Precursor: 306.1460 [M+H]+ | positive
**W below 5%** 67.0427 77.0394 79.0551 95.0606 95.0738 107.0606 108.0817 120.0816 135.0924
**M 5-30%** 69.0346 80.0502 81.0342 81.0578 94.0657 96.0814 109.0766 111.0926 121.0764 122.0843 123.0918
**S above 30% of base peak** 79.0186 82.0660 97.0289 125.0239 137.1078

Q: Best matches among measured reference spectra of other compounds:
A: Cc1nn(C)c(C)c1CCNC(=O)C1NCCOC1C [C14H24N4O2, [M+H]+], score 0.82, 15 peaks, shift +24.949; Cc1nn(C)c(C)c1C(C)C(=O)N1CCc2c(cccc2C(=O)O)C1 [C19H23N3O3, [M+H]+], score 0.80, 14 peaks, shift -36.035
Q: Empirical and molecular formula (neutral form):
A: C15H19N3O4
Q: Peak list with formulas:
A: 137.1078 C8H13N2+; 125.0239 C6H5O3+; 123.0918 C7H11N2+; 122.0843 C7H10N2+; 97.0289 C5H5O2+; 82.0660 C5H8N+; 81.0578 C5H7N+; 79.0186 C5H3O+
Q: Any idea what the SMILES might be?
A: Cc1nn(C)c(C)c1C(C)C(=O)NCc1ccc(C(=O)O)o1
Q: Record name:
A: 5-{[2-(1,3,5-trimethyl-1H-pyrazol-4-yl)propanamido]methyl}furan-2-carboxylic acid
Q: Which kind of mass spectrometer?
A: Bruker timsTOF Pro 2
Q: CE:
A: 60 eV
Q: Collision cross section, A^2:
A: 163.5
